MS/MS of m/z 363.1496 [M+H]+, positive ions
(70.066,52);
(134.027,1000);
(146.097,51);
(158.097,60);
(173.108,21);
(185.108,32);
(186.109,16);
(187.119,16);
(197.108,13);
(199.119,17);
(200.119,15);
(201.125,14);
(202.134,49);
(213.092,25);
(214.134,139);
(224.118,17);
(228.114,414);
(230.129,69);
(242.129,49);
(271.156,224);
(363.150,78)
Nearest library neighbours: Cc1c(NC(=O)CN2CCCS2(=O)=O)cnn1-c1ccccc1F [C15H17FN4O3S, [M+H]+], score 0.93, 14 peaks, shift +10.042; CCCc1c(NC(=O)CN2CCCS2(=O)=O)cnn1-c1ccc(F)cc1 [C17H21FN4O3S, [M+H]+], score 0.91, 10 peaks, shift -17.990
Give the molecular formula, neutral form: C17H22N4O3S
Which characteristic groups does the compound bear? amide, sulfonamide, benzene ring, pyrazole
Structure, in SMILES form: Cc1ccc(C)c(-n2ncc(NC(=O)CN3CCCS3(=O)=O)c2C)c1
MS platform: Bruker timsTOF Pro 2
Collision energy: 40 eV
CCS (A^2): 189.5
